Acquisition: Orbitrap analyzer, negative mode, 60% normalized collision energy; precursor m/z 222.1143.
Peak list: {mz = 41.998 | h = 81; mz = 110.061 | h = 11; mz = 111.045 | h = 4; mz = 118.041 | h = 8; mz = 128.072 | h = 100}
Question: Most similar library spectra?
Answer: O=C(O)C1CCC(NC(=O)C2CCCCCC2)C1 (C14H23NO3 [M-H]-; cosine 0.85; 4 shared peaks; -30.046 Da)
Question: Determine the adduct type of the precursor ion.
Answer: [M-H]-
Question: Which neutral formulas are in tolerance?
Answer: C9H18FNO4 (-1.8 ppm), C12H17NO3 (+3.3 ppm), C10H19F2NS (+4.3 ppm)
Question: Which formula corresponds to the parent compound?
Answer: C12H17NO3
Question: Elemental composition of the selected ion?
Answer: C12H16NO3-
Question: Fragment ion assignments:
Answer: 128.072 C6H10NO2-; 111.045 C6H7O2-; 110.061 C6H8NO-; 41.998 CNO-
Question: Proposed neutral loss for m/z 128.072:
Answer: C6H6O
Question: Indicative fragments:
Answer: 41.998 = cyanate
Question: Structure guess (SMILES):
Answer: O=C(O)C1CCC(NC(=O)C2CC=CC2)C1
